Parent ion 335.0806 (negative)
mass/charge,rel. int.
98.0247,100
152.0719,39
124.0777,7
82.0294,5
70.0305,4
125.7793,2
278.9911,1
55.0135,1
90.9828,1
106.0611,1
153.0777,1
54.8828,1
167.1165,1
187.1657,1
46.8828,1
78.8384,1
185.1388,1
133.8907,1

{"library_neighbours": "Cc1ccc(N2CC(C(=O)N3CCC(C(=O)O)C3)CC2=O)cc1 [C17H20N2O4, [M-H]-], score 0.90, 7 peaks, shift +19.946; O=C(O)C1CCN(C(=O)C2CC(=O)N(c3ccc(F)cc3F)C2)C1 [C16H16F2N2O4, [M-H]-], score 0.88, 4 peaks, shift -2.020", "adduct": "[M-H]-", "neutral_mass": "336.0877", "formula": "C16H17ClN2O4", "precursor_ion": "C16H16ClN2O4-", "fragments": "152.0719 C8H10NO2-, 124.0777 C7H10NO-, 98.0247 C4H4NO2-, 82.0294 C4H4NO-, 70.0305 C3H4NO-", "smiles": "N1(c2ccc(Cl)cc2)CC(C(=O)N2CCC(C(=O)O)C2)CC1=O", "instrument": "Bruker timsTOF Pro 2", "collision_energy": "40 eV", "ccs": "187.1"}
